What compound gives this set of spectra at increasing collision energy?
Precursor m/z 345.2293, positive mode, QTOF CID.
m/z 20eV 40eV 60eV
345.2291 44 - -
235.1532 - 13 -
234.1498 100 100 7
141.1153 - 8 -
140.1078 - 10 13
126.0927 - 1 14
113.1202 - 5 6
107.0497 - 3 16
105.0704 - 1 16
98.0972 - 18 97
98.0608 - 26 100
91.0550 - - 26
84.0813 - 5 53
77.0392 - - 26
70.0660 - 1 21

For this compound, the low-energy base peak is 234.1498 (C14H20NO2+) and the high-energy base peak is 98.0608 (C5H8NO+).
Which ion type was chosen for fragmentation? [M+H]+
MS2 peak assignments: 234.1498 C14H20NO2+, 140.1078 C8H14NO+, 126.0927 C7H12NO+, 107.0497 C7H7O+, 105.0704 C8H9+, 98.0972 C6H12N+, 98.0608 C5H8NO+, 91.0550 C7H7+
Composition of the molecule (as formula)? C19H28N4O2
Best-matching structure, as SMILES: CCn1c(C)nnc1CN1CC(COc2ccccc2)OC(C)(C)C1
